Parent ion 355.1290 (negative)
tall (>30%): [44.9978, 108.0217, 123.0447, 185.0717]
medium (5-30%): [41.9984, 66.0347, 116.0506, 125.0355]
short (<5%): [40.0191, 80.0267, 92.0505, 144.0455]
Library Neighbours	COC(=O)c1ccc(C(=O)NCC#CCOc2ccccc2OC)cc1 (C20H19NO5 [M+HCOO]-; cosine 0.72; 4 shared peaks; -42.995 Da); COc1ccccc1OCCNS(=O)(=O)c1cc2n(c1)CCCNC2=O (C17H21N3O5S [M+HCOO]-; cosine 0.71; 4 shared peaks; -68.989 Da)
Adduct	[M+HCOO]-
Formula	C18H18N2O3
Smiles	COc1ccccc1OCC#CCNC(=O)Nc1ccccc1
Instrument	Orbitrap ID-X, MSn scans merged into one pseudo-MS2
Collision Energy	merged NCE 15/20/40/60
